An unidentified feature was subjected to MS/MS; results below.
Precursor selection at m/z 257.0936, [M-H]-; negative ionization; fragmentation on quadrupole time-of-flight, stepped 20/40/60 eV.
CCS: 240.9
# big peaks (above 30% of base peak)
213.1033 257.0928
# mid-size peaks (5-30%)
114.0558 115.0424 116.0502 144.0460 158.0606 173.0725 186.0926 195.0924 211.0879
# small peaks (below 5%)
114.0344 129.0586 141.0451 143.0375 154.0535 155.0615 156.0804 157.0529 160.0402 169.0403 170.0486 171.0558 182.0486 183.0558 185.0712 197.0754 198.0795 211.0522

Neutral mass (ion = [M-H]-): 257.0936 + 1.0073 = 258.1009 Da.
How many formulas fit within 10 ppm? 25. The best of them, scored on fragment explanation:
C7H20ClN4O2P -1.4 ppm, 91%
C14H14N2O3 +1.7 ppm, 100%
C8H15N6O2P +5.7 ppm, 96%
C14H14N2O3 explains m/z 195.0924 as C13H11N2-, a fragment for which C8H15N6O2P has no subformula.
Most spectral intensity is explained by C14H14N2O3; it sits at +1.7 ppm with RDBE 9.
Observed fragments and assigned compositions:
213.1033 C13H13N2O-, loss of carbon dioxide (CO2)
211.0879 C13H11N2O-, loss of formic acid (or H2O + CO) (CH2O2)
195.0924 C13H11N2-, loss of CH2O3
173.0725 C10H9N2O-, loss of C4H4O2
158.0606 C10H8NO-, loss of C4H5NO2
144.0460 C9H6NO-, loss of C5H7NO2
116.0502 C8H6N-, loss of C6H7NO3
115.0424 C8H5N-, loss of C6H8NO3
114.0558 C5H8NO2-, loss of C9H5NO
Here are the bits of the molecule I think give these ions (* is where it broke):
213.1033 *CN(C(=O)c1ccc2[nH]ccc2c1)C1CC1
211.0879 *CN(C(=O)c1ccc2[nH]ccc2c1)C1CC1
173.0725 *CN(*)C(=O)c1ccc2[nH]ccc2c1
144.0460 *C(=O)c1ccc2[nH]ccc2c1
The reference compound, O=C(O)CN(C(=O)c1ccc2[nH]ccc2c1)C1CC1, has the formula C14H14N2O3.
